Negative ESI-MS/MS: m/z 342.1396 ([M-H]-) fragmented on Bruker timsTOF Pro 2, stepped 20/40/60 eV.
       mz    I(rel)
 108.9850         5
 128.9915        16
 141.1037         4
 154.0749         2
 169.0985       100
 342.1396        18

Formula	C16H23ClFN3O2
Fragments	169.0985 C8H13N2O2-; 128.9915 C6H3ClF-; 108.9850 C6H2Cl-
Smiles	CCC(C)NC(=O)C(C)NC(=O)N(C)Cc1ccc(Cl)c(F)c1
